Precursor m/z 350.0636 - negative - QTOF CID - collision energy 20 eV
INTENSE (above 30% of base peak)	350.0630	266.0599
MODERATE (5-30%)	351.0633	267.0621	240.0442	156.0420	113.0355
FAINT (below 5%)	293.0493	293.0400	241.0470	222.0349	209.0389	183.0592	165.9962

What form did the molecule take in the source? [M-H]-
Composition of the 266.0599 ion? C11H12N3O3S-
Proposed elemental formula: C15H17N3O3S2
Structural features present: amide, thiophene
Annotated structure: O=C(CNC(=O)CNC(=O)c1cccs1)NCCc1cccs1
Name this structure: N-[2-(thiophen-2-yl)ethyl]-2-{2-[(thiophen-2-yl)formamido]acetamido}acetamide
